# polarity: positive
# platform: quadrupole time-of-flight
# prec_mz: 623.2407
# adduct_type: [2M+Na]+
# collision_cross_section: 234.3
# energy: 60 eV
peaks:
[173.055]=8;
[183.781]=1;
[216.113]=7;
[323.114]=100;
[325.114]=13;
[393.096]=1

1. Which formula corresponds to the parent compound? C12H20N4O3S
2. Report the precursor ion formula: C24H40N8NaO6S2+
3. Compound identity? 3-(5-cyclopropyl-1,2,4-oxadiazol-3-yl)-N,N-dimethylpiperidine-1-sulfonamide
4. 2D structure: CN(C)S(=O)(=O)N1CCCC(c2noc(C3CC3)n2)C1
